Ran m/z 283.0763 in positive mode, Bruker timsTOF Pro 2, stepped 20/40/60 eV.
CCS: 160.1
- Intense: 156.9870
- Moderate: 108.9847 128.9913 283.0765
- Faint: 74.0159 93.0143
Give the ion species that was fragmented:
[M+H]+
MONOISOTOPIC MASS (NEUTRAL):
282.0684
Determine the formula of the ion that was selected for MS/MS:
C12H13ClFN4O+
Peak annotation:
156.9870 C7H3ClFO+; 128.9913 C6H3ClF+
Formula:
C12H12ClFN4O
Number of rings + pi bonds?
8
What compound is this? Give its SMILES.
CC(C)c1nnc(NC(=O)c2c(F)cccc2Cl)[nH]1
